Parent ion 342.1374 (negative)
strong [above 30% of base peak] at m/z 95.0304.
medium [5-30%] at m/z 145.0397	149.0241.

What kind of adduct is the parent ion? [M-H]-. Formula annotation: C17H18FN5O2. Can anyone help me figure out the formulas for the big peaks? 95.0304 C6H4F-. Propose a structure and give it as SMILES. Cc1nccn1CCCNC(=O)c1nn(-c2ccccc2F)cc1O. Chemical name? 1-(2-fluorophenyl)-4-hydroxy-N-[3-(2-methyl-1H-imidazol-1-yl)propyl]-1H-pyrazole-3-carboxamide. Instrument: Bruker timsTOF Pro 2. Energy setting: 40 eV. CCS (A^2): 196.0.
